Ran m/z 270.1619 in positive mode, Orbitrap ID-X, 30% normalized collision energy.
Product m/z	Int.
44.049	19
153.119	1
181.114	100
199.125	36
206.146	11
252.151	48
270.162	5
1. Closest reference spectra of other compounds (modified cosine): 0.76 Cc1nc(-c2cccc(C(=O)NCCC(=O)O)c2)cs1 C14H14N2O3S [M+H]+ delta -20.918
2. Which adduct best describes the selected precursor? [M+H-H2O]+
3. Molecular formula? C11H22BN3O5
4. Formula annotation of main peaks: 252.151 C11H19BN3O3+; 206.146 C10H17BN3O+; 199.125 C8H16BN2O3+; 181.114 C8H14BN2O2+; 44.049 C2H6N+
5. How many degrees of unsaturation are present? 3
6. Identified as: Numidargistat
7. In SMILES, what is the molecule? CC(N)C(=O)N1CC(CCCB(O)O)C(N)(C(=O)O)C1
